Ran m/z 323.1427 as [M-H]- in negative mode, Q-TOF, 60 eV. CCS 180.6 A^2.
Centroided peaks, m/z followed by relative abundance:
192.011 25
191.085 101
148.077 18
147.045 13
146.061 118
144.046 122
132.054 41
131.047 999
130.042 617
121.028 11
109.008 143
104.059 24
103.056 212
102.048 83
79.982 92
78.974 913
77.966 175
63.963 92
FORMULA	C16H24N2O3S
SMILES	c1ccc2c(c1O)CCC2NS(=O)(=O)N(C)C1CCCCC1
